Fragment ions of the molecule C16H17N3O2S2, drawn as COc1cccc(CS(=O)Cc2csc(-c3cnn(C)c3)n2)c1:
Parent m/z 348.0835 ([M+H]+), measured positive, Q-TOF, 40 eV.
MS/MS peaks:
Dominant: 178.0436, 179.0514 | Intermediate: 70.9956, 108.0561, 121.0652 | Minor: 91.0547, 164.0285
Collision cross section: 171.8
